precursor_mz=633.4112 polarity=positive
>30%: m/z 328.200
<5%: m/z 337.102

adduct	[2M+Na]+
formula	C17H27N3O2
fragments	328.200 C17H27N3NaO2+
rdbe	6
instrument	Bruker timsTOF Pro 2
collision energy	40 eV
ccs	252.5
